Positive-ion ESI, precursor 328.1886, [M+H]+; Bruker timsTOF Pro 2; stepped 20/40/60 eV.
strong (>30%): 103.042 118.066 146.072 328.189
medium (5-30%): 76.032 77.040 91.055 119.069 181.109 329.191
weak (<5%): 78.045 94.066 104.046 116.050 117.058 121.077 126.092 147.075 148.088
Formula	C16H21N7O
Smiles	n1nn(C)cc1C1CN(Cc2ccc3c(c2)nnn3C)CC1OC
